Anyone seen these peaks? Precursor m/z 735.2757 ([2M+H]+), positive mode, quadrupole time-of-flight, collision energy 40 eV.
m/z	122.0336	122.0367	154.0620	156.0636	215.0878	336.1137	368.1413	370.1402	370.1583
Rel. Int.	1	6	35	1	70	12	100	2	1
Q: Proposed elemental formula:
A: C20H18FN3O3
Q: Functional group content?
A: ester; methoxy; benzene ring; aryl fluoride
Q: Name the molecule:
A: methyl 6-{[1-(3-fluoro-4-phenoxyphenyl)ethyl]amino}pyridazine-3-carboxylate
Q: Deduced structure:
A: COC(=O)c1ccc(NC(C)c2ccc(Oc3ccccc3)c(F)c2)nn1
